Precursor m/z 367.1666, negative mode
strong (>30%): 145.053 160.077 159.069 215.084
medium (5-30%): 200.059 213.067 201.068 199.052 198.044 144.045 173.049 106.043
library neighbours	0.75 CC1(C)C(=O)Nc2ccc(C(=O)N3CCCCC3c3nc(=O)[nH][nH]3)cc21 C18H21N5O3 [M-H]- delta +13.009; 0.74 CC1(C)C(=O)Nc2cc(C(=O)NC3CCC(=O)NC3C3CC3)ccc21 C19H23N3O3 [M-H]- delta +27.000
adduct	[M-H]-
formula	C21H24N2O4
fragments	215.084 C12H11N2O2-; 200.059 C11H8N2O2-; 160.077 C10H10NO-; 159.069 C10H9NO-; 145.053 C9H7NO-
smiles	N(CCO)(Cc1ccccc1OC)C(=O)c1ccc2c(c1)NC(=O)C2(C)C
name	N-(2-hydroxyethyl)-N-[(2-methoxyphenyl)methyl]-3,3-dimethyl-2-oxo-2,3-dihydro-1H-indole-6-carboxamide
instrument	Bruker timsTOF Pro 2
collision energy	60 eV
ccs	191.6
